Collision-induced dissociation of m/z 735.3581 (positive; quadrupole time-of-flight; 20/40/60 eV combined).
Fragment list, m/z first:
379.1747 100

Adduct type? [2M+Na]+. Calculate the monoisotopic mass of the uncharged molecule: 356.1848. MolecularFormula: C19H24N4O3.
